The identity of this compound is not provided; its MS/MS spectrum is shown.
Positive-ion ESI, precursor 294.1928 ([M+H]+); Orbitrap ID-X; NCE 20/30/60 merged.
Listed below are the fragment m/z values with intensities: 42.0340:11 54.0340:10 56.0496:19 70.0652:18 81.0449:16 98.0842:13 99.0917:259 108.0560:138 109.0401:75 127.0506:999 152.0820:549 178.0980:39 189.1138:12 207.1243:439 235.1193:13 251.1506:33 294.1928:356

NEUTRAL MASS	293.1852
PRECURSOR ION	C14H24N5O2+
FRAGMENTS	207.1243 C10H15N4O+, 152.0820 C7H10N3O+, 109.0401 C5H5N2O+, 108.0560 C5H6N3+, 99.0917 C5H11N2+
FORMULA	C14H23N5O2
RDBE	6
GROUPS	amide; tertiary amine; piperazine; imidazole
SMILES	CC(C)NC(=O)CN1CCN(C(=O)c2cn(C)cn2)CC1
